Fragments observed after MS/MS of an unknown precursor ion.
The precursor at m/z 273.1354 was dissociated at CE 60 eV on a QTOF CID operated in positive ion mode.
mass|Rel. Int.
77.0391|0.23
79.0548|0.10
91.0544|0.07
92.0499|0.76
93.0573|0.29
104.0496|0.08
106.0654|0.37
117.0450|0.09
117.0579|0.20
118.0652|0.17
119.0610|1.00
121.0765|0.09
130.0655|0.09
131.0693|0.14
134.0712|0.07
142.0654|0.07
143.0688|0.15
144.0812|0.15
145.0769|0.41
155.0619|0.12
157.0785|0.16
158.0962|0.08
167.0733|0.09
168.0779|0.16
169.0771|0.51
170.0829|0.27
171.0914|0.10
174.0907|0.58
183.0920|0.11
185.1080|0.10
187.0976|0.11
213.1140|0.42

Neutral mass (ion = [M+H]+): 273.1354 - 1.0073 = 272.1281 Da.
Considering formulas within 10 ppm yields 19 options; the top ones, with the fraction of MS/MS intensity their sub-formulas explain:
C11H17FN4O3 -1.3 ppm, 77%
C14H16N4O2 +2.9 ppm, 98%
C11H20N4O2S -9.5 ppm, 64%
C14H16N4O2 accounts for the largest share of fragment intensity and is selected (+2.9 ppm, RDBE 9).
Top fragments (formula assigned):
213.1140 C12H13N4+, loss of C2H4O2
187.0976 C10H11N4+, loss of C4H6O2
168.0779 C7H10N3O2+, loss of C7H7N
93.0573 C6H7N+, loss of C8H10N3O2
92.0499 C6H6N+, loss of C8H11N3O2
79.0548 C6H7+, loss of C8H10N4O2
77.0391 C6H5+, loss of C8H12N4O2
Bond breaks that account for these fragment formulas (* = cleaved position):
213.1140 *C1CCc2nnc(-c3ncccc3C)n2C1
168.0779 *OC(=O)C1CCc2nnc(*)n2C1
93.0573 *c1ncccc1C
92.0499 *c1ncccc1C
Spectrum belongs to methyl 3-(3-methylpyridin-2-yl)-5H,6H,7H,8H-[1,2,4]triazolo[4,3-a]pyridine-6-carboxylate (C14H16N4O2); structure given as COC(=O)C1CCc2nnc(-c3ncccc3C)n2C1.
